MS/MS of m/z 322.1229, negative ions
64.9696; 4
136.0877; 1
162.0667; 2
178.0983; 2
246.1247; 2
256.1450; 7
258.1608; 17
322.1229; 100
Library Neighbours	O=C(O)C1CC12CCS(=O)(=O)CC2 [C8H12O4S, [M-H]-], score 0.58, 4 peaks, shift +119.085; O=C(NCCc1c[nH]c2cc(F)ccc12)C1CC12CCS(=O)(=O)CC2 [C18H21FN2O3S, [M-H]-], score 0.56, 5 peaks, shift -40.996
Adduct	[M-H]-
Formula	C15H21N3O3S
Fragments	258.1608 C15H20N3O-; 256.1450 C15H18N3O-; 64.9696 HO2S-
Neutral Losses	O2S (sulfur dioxide) to 258.1608
Groups	amide, sulfone, pyrazole
Smiles	C1(c2[nH]nc(NC(=O)C3CC34CCS(=O)(=O)CC4)c2C)CC1
Instrument	Orbitrap ID-X
Collision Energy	NCE 20%
